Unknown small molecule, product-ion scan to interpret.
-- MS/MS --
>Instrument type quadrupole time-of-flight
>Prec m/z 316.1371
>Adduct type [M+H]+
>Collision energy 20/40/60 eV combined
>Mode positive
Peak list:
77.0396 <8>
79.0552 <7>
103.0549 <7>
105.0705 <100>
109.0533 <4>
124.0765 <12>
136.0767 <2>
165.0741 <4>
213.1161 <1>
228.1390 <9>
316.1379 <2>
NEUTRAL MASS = 315.1293
PRECURSOR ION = C18H22NO2S+
FRAGMENTS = 124.0765 C7H10NO+, 105.0705 C8H9+, 103.0549 C8H7+, 79.0552 C6H7+, 77.0396 C6H5+
DIAGNOSTIC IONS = 77.0396 = phenyl
FORMULA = C18H21NO2S
RDBE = 9
GROUPS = amide, methoxy, thioether, benzene ring
SMILES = COc1ccccc1NC(=O)C(C)SCc1ccccc1C
